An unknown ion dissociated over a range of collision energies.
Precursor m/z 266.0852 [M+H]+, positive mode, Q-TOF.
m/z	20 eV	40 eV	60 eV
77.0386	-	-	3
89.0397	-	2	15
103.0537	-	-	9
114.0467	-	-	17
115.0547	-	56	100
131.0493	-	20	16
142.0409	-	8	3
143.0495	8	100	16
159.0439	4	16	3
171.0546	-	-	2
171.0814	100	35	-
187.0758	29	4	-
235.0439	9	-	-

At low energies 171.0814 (C12H11O+) dominates the spectrum; 115.0547 (C9H7+) does so at high energies.
Fragments	171.0814 C12H11O+, 143.0495 C10H7O+, 115.0547 C9H7+, 114.0467 C9H6+
Formula	C13H15NO3S
Smiles	CCOc1ccc2cc(S(=O)(=O)NC)ccc2c1
Name	6-ethoxy-N-methylnaphthalene-2-sulfonamide
